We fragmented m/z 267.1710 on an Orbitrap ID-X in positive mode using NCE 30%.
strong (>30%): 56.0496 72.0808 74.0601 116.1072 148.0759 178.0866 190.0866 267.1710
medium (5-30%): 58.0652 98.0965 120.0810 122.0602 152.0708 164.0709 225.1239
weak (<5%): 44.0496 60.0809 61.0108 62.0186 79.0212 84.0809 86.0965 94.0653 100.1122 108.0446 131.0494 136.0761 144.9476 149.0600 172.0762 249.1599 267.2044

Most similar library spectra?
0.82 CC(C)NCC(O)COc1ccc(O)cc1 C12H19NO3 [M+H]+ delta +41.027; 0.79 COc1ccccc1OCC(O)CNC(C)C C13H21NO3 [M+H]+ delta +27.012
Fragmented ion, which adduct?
[M+H]+
Monoisotopic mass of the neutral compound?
266.1630
Determine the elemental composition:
C14H22N2O3
What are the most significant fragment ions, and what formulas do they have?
190.0866 C11H12NO2+; 178.0866 C10H12NO2+; 148.0759 C9H10NO+; 72.0808 C4H10N+; 56.0496 C3H6N+
SMILES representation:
CC(C)NCC(O)COc1ccc(NC(C)=O)cc1
Record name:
practolol
